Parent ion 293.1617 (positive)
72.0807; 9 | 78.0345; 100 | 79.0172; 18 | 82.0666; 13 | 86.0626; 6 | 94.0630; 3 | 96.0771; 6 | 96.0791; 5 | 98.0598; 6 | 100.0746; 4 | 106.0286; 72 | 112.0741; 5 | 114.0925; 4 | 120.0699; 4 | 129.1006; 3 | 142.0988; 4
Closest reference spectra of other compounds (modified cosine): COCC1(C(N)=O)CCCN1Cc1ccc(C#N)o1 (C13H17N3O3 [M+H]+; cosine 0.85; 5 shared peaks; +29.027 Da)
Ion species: [M+H]+
Candidate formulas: C14H20N4O3 (+3.0 ppm), C13H25ClN2O3 (-3.2 ppm), C14H20F4N2 (-6.3 ppm), C13H24O7 (+7.6 ppm), C9H18F2N8O (-9.4 ppm); 15 CHNOPSFCl formulas within 10 ppm
Neutral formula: C14H20N4O3
What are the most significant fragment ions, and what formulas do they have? 106.0286 C6H4NO+, 79.0172 C5H3O+, 78.0345 C5H4N+
Marker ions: 100.0746 = methylene-morpholinium
Putative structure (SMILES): CN1CCOC(CN(CC(N)=O)Cc2ccc(C#N)o2)C1
Which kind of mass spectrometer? Bruker timsTOF Pro 2
CE: 60 eV
CCS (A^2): 161.9
